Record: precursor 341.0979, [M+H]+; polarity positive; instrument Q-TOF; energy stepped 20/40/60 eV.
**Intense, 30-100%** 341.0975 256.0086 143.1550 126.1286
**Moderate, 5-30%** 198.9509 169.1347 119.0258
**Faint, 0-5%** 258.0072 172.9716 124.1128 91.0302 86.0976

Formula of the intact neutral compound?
C14H21BrN4O
Which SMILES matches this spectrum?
CC(CN1CCCCC1)NC(=O)Nc1ccncc1Br
